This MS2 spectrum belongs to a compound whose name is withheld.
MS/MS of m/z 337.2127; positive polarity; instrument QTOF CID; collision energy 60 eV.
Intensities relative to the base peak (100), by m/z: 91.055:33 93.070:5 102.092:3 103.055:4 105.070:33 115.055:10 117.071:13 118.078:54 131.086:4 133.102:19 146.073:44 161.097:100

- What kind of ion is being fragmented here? [M+H]+
- Which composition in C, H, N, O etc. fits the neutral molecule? C18H28N2O4
- Which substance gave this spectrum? 2-[(4-tert-butylphenyl)formamido]-N-[3-hydroxy-2-(hydroxymethyl)-2-methylpropyl]acetamide
- Inferred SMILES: C(C)(C)(C)c1ccc(C(=O)NCC(=O)NCC(C)(CO)CO)cc1
